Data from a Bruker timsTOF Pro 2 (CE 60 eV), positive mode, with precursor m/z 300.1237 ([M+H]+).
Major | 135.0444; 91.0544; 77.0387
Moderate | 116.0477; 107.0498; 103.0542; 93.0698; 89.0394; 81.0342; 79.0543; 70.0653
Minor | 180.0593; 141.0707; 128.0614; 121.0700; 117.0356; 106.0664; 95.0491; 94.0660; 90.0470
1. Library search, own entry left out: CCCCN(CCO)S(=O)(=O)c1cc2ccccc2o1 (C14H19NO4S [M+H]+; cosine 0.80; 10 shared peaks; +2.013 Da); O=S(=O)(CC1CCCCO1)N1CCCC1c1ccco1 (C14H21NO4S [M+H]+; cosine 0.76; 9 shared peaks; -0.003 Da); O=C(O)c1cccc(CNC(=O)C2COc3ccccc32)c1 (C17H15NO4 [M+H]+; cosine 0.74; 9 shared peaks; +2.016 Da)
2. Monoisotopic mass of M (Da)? 299.1158
3. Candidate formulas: C17H17NO4 (+2.2 ppm), C8H22N5O3PS (-5.6 ppm), C7H19Cl2N9 (+7.9 ppm); 33 CHNOPSFCl formulas within 10 ppm
4. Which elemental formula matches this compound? C17H17NO4
5. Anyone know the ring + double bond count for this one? 10
6. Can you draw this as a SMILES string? O=C(O)c1cccc(CC(=O)N2CCCC2c2ccco2)c1
